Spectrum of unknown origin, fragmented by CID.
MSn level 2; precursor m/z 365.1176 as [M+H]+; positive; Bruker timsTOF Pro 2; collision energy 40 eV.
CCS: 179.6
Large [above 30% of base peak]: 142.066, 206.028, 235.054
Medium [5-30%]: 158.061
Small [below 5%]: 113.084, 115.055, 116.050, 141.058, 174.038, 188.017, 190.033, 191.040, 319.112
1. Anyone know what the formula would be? C17H20N2O5S
2. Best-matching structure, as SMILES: Cc1ccc2cccnc2c1S(=O)(=O)NCC1(C(=O)O)CCOCC1
